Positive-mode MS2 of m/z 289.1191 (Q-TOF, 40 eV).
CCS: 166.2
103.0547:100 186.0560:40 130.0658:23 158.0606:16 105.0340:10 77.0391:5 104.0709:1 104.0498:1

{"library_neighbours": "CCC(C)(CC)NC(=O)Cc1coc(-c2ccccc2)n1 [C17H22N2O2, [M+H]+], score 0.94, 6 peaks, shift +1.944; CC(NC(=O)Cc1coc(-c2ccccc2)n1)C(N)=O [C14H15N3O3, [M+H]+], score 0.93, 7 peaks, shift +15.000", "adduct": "[M+H]+", "neutral_mass": "288.1110", "candidate_formulas": "C9H22Cl2N4O2 (-0.5 ppm), C16H12N6 (-1.8 ppm), C15H16N2O4 (+2.8 ppm), C10H17ClN6O2 (+5.8 ppm), C6H15F3N8S (+8.9 ppm); 38 CHNOPSFCl formulas within 10 ppm", "formula": "C15H16N2O4", "fragments": "186.0560 C11H8NO2+; 158.0606 C10H8NO+; 130.0658 C9H8N+; 77.0391 C6H5+", "diagnostic_ions": "77.0391 = phenyl", "smiles": "COC(=O)C(C)NC(=O)Cc1coc(-c2ccccc2)n1"}
